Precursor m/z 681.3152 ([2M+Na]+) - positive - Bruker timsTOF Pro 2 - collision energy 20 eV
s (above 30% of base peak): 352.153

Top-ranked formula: C19H23NO4
Note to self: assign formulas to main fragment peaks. 352.153 C19H23NNaO4+
